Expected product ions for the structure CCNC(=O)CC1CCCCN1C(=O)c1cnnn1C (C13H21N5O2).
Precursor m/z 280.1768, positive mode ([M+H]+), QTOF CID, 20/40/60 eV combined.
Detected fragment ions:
MZ=82.029|INT=4 / MZ=82.040|INT=7 / MZ=84.082|INT=24 / MZ=108.081|INT=4 / MZ=110.036|INT=14 / MZ=137.108|INT=21 / MZ=141.103|INT=4 / MZ=169.098|INT=5 / MZ=193.109|INT=100 / MZ=235.120|INT=40 / MZ=252.171|INT=3 / MZ=280.177|INT=11
